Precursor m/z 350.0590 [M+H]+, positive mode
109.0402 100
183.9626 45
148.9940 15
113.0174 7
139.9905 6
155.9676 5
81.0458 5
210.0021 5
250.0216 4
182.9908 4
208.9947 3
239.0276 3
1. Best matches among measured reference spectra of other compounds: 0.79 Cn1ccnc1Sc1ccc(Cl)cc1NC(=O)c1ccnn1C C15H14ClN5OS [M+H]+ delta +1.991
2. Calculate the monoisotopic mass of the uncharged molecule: 349.0513
3. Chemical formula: C13H12ClN7OS
4. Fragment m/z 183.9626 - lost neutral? C6H10N6
5. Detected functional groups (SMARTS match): amide, benzene ring, pyrazole, aryl chloride
6. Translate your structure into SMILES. Cn1nccc1C(=O)Nc1cc(Cl)ccc1Sc1nnnn1C
7. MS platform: Bruker timsTOF Pro 2
8. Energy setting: 40 eV
9. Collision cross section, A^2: 179.1
